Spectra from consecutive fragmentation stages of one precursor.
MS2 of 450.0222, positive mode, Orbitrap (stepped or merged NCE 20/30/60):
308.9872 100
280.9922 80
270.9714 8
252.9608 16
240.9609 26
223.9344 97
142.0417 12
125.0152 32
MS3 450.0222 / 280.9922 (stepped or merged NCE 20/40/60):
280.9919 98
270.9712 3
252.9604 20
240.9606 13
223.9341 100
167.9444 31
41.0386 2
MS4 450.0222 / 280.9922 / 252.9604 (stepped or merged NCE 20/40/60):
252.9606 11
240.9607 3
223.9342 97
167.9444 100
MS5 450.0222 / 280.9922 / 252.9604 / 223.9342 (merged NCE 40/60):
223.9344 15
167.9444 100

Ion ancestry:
C19H18BrClN3O3+, minus C8H8ClNO gives C11H10BrN2O2+, minus C2H4 gives C9H6BrN2O2+, minus CH3N gives C8H3BrNO2+
{"adduct": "[M+H]+", "formula": "C19H17BrClN3O3", "smiles": "O=C(CCCn1c(=O)[nH]c2ccc(Br)cc2c1=O)NCc1cccc(Cl)c1"}
